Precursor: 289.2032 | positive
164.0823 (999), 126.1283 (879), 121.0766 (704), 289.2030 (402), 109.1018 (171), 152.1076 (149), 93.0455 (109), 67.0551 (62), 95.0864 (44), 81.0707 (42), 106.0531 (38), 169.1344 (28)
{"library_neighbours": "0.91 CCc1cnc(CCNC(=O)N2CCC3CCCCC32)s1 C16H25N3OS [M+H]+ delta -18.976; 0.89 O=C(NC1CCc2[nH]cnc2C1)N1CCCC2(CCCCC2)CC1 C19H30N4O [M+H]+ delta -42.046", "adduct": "[M+H]+", "candidate_formulas": "C16H24N4O (+3.2 ppm), C15H29ClN2O (-3.2 ppm), C9H21FN10 (+8.5 ppm), C13H28N4OS (-8.5 ppm); 9 CHNOPSFCl formulas within 10 ppm", "formula": "C16H24N4O", "precursor_ion": "C16H25N4O+", "fragments": "164.0823 C8H10N3O+; 126.1283 C8H16N+; 121.0766 C7H9N2+", "groups": "urea, pyrrolidine", "smiles": "Cc1nccnc1CCNC(=O)N1CC2CCCCC2C1", "instrument": "Bruker timsTOF Pro 2", "collision_energy": "20/40/60 eV combined", "ccs": "174.2"}
